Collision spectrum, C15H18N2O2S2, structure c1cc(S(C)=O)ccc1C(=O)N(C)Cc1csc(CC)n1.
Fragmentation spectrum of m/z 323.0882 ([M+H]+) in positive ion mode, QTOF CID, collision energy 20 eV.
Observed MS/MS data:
{"mz_values": [70.995, 126.038, 167.017, 180.048, 308.065, 323.089], "intensity_values": [2, 100, 5, 6, 7, 23], "assignment": ["", "C6H8NS+", "C8H7O2S+", "C9H10NOS+", "C14H16N2O2S2+", "C15H19N2O2S2+"]}
CCS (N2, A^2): 181.3
